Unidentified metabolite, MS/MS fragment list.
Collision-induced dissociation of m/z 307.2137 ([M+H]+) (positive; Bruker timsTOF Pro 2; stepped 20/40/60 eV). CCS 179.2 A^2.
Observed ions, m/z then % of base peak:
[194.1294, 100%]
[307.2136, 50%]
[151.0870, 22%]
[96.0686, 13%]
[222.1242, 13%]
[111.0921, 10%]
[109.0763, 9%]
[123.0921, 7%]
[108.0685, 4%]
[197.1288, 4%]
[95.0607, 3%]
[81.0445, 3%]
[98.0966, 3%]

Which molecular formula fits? C16H26N4O2
What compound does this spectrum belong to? N-[1-oxo-1-(piperidin-1-yl)propan-2-yl]-2-[2-(propan-2-yl)-1H-imidazol-1-yl]acetamide
Please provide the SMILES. CC(NC(=O)Cn1ccnc1C(C)C)C(=O)N1CCCCC1
